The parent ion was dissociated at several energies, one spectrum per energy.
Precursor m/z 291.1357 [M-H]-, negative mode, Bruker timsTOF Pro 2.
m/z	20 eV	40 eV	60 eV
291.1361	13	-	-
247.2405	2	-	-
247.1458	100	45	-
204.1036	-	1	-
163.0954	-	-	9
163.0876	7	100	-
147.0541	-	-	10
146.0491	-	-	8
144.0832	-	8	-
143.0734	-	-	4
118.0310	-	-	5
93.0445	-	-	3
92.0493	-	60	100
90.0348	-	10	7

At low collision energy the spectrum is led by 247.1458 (C14H19N2O2-); at high energy, 92.0493 (C6H6N-) takes over.
FRAGMENTS: 247.1458 C14H19N2O2-, 163.0876 C9H11N2O-, 92.0493 C6H6N-, 90.0348 C6H4N-
FORMULA: C15H20N2O4
SMILES: CCN(CC1CCCO1)C(=O)c1ccc(C(=O)O)c(C)n1
NAME: 6-{ethyl[(oxolan-2-yl)methyl]carbamoyl}-2-methylpyridine-3-carboxylic acid
